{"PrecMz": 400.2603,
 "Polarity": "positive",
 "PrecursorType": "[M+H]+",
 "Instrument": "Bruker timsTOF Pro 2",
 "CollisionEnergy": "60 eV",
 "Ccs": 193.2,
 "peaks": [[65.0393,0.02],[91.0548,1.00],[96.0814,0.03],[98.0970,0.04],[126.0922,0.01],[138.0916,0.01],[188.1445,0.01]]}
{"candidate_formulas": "C16H33N9OS (+0.4 ppm), C23H33N3O3 (+2.1 ppm), C13H31F2N9O3 (+3.1 ppm), C14H38N7O2PS (-3.8 ppm), C18H33F4N3O2 (+5.3 ppm); 46 CHNOPSFCl formulas within 10 ppm", "formula": "C23H33N3O3", "fragments": "98.0970 C6H12N+; 96.0814 C6H10N+; 91.0548 C7H7+", "smiles": "O=C(OCc1ccccc1)N1CCC(CN2CCCN(C(=O)C3CC3)CC2)CC1"}
